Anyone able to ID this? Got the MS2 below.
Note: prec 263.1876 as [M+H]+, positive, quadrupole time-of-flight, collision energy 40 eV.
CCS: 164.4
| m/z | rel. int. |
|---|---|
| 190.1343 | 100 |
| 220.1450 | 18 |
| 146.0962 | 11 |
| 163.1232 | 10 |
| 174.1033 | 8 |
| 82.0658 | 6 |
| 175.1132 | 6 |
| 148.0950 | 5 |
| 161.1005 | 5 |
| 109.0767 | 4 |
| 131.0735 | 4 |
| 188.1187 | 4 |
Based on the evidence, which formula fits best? C14H22N4O. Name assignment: rac-[(3R,4R)-4-methyl-1-{6-methyl-5H,6H,7H,8H-pyrido[4,3-d]pyrimidin-4-yl}pyrrolidin-3-yl]methanol. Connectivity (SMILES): CC1CN(c2ncnc3c2CN(C)CC3)CC1CO.
